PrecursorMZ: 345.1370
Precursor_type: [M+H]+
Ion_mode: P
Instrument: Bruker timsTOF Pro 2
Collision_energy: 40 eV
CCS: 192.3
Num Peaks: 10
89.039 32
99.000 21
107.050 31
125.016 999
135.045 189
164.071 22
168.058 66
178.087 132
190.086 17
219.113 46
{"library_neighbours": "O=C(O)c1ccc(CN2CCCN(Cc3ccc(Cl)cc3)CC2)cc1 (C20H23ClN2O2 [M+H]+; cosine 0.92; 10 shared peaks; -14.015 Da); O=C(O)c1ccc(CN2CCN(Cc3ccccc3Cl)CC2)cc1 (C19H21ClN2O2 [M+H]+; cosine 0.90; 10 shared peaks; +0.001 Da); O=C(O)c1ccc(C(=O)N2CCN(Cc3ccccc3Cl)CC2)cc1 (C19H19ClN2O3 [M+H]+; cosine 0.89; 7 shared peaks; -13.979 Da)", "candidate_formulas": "C14H24ClF3N2S (-1.0 ppm), C19H21ClN2O2 (+1.7 ppm), C10H20N10S2 (-4.8 ppm), C12H17F5N4O2 (+7.4 ppm), C15H17ClN8 (+9.5 ppm); 70 CHNOPSFCl formulas within 10 ppm", "formula": "C19H21ClN2O2", "precursor_ion": "C19H22ClN2O2+", "smiles": "O=C(O)c1ccc(CN2CCN(Cc3ccc(Cl)cc3)CC2)cc1"}
